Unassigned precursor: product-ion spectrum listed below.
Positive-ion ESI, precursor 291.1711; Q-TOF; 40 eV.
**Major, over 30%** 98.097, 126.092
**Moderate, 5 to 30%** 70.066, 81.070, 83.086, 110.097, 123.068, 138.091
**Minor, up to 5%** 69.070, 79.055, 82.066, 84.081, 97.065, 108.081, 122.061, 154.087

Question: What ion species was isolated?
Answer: [M+H]+
Question: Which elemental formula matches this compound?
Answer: C16H22N2O3
Question: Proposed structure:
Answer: COc1ccc(C)cc1NC(=O)C1(C)CCCCNC1=O
